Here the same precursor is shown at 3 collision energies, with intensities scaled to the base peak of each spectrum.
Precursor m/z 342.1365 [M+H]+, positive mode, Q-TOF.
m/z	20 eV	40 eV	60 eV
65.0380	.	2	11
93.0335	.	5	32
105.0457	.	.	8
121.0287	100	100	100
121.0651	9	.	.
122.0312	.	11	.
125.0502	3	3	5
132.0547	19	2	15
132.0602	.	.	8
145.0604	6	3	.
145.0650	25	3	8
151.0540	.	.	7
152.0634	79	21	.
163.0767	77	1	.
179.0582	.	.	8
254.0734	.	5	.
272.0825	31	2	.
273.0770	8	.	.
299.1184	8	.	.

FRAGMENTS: 163.0767 C10H11O2+, 145.0650 C10H9O+, 121.0287 C7H5O2+, 93.0335 C6H5O+, 65.0380 C5H5+
FORMULA: C17H16FN5O2
SMILES: CC(C)Oc1ccccc1C(=O)Nc1cc(-n2cnnn2)ccc1F
NAME: N-[2-fluoro-5-(1H-1,2,3,4-tetrazol-1-yl)phenyl]-2-(propan-2-yloxy)benzamide
